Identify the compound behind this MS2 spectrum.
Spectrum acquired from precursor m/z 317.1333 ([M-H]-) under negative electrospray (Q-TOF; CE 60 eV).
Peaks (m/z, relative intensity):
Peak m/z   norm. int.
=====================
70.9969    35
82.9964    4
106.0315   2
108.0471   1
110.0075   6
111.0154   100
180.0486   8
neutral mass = 318.1402
precursor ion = C17H21N2O2S-
fragments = 180.0486 C9H10NOS-, 111.0154 C5H5NS-, 110.0075 C5H4NS-
formula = C17H22N2O2S
groups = amide; thiophene
smiles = Cc1cc(NC(=O)C2CC2)sc1C(=O)NC(C1CC1)C1CC1
